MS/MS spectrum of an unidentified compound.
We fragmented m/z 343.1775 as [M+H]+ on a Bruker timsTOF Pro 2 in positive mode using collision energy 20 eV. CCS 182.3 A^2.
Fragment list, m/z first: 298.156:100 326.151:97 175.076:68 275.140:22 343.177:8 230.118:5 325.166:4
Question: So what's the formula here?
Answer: C18H22N4O3
Question: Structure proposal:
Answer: CC(Cn1cccn1)(NC(=O)c1cccc2c1OCC2(C)C)C(N)=O
Question: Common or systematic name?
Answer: 2-[(3,3-dimethyl-2,3-dihydro-1-benzofuran-7-yl)formamido]-2-methyl-3-(1H-pyrazol-1-yl)propanamide
